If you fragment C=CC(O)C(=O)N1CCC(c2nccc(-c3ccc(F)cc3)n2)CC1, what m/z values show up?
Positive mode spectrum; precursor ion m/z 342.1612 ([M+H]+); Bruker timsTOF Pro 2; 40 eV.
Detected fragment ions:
"122.0971","9"
"175.0673","14"
"201.0832","11"
"212.0756","17"
"213.0825","25"
"215.0979","10"
"225.0830","11"
"226.0901","15"
"227.0978","26"
"228.0970","9"
"239.0982","19"
"241.1143","100"
"256.1248","25"
"258.1398","8"
"296.1565","39"
"324.1511","16"
